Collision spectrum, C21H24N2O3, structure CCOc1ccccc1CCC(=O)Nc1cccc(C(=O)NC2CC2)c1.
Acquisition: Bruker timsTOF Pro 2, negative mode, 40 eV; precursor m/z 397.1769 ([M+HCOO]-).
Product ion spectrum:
mass 92.051 ab 8 label C6H6N- / mass 119.051 ab 7 label C8H7O- / mass 146.061 ab 4 label C9H8NO- / mass 147.045 ab 18 label C9H7O2- / mass 175.088 ab 100 label C10H11N2O- /
mass 222.091 ab 3 label C15H12NO- / mass 305.129 ab 14 label C19H17N2O2- / mass 323.140 ab 10 label C19H19N2O3- / mass 351.172 ab 49 label C21H23N2O3-
